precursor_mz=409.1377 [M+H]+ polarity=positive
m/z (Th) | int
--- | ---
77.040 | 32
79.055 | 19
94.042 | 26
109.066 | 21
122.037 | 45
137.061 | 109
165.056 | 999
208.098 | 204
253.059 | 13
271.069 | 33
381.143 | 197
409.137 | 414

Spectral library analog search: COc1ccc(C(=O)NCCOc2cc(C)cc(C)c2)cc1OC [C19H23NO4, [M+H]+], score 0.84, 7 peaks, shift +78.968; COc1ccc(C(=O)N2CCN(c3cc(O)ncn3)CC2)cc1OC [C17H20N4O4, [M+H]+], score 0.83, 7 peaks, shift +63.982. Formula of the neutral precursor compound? C20H19F3N2O4. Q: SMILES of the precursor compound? COc1ccc(C(=O)N2CCNC(=O)C2c2ccc(C(F)(F)F)cc2)cc1OC. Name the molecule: 4-(3,4-dimethoxybenzoyl)-3-[4-(trifluoromethyl)phenyl]piperazin-2-one. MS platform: Bruker timsTOF Pro 2. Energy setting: stepped 20/40/60 eV. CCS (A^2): 194.4.
